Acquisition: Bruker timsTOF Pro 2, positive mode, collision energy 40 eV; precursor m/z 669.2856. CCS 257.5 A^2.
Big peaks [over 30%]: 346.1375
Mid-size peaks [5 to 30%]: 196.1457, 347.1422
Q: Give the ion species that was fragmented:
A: [2M+Na]+
Q: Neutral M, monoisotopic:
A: 323.1481
Q: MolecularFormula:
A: C15H21N3O5
Q: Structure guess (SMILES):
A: Cc1nc(C(C)(C)C)[nH]c(=O)c1C(=O)N1CCOC(C(=O)O)C1
